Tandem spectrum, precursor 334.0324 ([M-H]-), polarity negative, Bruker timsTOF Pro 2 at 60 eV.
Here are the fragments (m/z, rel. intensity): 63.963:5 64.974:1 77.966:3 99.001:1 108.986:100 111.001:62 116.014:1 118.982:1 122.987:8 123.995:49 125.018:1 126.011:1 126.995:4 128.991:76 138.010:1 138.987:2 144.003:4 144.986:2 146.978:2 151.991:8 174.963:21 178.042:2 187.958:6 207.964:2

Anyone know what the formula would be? C13H15ClFNO4S. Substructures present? carboxylic acid; sulfonamide; benzene ring; piperidine; aryl fluoride; aryl chloride. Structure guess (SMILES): CC1C(C(=O)O)CCCN1S(=O)(=O)c1ccc(Cl)cc1F. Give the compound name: 1-(4-chloro-2-fluorobenzenesulfonyl)-2-methylpiperidine-3-carboxylic acid.
